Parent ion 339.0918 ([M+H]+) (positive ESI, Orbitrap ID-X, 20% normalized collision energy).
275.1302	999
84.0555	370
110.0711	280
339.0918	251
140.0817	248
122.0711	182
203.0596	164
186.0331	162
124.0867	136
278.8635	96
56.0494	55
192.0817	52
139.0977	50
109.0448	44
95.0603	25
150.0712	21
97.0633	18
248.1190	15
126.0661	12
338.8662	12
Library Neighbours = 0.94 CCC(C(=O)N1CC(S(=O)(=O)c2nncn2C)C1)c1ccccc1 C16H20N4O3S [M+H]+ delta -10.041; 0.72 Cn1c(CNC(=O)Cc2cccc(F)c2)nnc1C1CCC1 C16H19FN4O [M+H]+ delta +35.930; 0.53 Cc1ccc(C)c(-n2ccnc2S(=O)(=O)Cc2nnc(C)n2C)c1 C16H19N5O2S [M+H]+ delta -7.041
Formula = C14H15FN4O3S
Smiles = S(=O)(=O)(c1nncn1C)C1CN(C(=O)Cc2ccc(F)cc2)C1
